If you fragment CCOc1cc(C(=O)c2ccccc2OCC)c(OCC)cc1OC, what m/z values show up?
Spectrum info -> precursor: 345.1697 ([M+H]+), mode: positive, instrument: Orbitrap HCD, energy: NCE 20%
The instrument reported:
# mz;RA;label
345.169;4;C20H25O5+
223.096;30;C12H15O4+
149.059;100;C9H9O2+
121.064;16;C8H9O+
